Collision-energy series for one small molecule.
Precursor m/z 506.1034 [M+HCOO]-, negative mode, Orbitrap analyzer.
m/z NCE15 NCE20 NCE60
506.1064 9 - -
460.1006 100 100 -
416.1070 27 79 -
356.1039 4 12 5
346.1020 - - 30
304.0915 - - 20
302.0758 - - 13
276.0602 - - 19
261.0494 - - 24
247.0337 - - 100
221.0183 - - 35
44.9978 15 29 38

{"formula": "C21H20FN3O6S", "class": "Quinolines and derivatives / Quinoline carboxylic acids", "name": "Prulifloxacin", "smiles": "Cc1oc(=O)oc1CN1CCN(c2cc3c(cc2F)c(=O)c(C(=O)O)c2n3C(C)S2)CC1"}
